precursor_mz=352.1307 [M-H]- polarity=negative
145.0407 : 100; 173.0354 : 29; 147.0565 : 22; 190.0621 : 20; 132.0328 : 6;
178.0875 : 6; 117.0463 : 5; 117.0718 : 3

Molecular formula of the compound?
C19H19N3O4
Fragment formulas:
173.0354 C9H5N2O2-; 147.0565 C8H7N2O-; 145.0407 C8H5N2O-
Neutral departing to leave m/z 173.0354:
C10H13NO2
Functional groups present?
carboxylic acid; amide; benzene ring; imidazole
Which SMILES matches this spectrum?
Cc1ccc(C(CC(=O)O)NC(=O)Cn2c(=O)[nH]c3ccccc32)cc1
Instrument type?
Bruker timsTOF Pro 2
Which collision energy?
40 eV
CCS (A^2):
184.3
